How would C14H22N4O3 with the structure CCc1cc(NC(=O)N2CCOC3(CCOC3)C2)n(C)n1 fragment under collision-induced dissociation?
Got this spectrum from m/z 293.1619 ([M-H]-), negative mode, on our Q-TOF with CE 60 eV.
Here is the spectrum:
intense: m/z 109.0649 [C7H9O-]
moderate: m/z 85.0294 [C4H5O2-]; 92.0509 [C6H6N-]; 94.0411 [C4H4N3-]; 122.0721 [C6H8N3-]; 124.0876 [C6H10N3-]
faint: m/z 78.0367 [C5H4N-]; 95.0619 [C5H7N2-]
CCS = 175.5
